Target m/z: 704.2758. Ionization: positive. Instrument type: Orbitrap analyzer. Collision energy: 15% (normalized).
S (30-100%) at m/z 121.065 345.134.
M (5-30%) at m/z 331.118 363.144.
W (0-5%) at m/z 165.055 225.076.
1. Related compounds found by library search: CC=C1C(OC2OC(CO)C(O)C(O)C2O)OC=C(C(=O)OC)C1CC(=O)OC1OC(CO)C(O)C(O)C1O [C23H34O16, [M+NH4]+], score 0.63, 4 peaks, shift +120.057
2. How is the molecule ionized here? [M+NH4]+
3. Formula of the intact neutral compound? C31H42O17
4. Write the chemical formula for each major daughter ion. 363.144 C19H23O7+, 345.134 C19H21O6+, 331.118 C18H19O6+, 165.055 C9H9O3+, 121.065 C8H9O+
5. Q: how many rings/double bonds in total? 11
6. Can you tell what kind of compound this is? Lipids and lipid-like molecules > Prenol lipids > Terpene glycosides
7. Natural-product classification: Terpenoids / Monoterpenoids
8. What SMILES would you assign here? CC=C1C(OC2OC(COC3OC(CO)C(O)C(O)C3O)C(O)C(O)C2O)OC=C(C(=O)OC)C1CC(=O)OCCc1ccc(O)cc1
9. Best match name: Excelside b
